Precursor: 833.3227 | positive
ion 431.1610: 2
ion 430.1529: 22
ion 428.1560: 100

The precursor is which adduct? [2M+Na]+
Deduce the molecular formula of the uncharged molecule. C19H27N5OS2
Structure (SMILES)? CCN1CCN(C(=O)C(C)Sc2nnc(Cc3cccs3)n2C2CC2)CC1
MS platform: Bruker timsTOF Pro 2
Collision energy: 40 eV
CCS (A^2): 284.1
